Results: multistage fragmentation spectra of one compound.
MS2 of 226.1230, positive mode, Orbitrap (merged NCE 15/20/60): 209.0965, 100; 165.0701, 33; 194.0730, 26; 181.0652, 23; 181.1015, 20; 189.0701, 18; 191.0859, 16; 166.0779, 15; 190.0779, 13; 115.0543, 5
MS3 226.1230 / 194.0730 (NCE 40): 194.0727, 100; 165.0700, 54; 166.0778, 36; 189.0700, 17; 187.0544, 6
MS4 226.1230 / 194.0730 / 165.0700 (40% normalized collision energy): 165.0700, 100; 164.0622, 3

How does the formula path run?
C15H16NO+, minus CH6N gives C14H10O+, minus CHO gives C13H9+
adduct	[M+H]+
formula	C15H15NO
smiles	NC1CC1c1ccc(-c2cccc(O)c2)cc1
name	OG-L002
